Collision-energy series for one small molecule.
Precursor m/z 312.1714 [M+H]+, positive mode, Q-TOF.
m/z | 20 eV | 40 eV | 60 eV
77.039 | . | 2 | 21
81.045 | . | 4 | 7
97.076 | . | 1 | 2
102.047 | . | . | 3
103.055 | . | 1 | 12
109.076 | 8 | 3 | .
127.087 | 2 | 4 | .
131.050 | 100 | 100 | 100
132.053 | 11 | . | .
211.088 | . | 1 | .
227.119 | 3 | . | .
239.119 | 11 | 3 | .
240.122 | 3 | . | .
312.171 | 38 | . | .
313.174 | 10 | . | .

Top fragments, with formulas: 131.050 C9H7O+; 103.055 C8H7+; 77.039 C6H5+
What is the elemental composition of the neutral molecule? C18H21N3O2
Canonical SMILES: CCn1nccc1C1OCCC1NCc1ccc2occc2c1
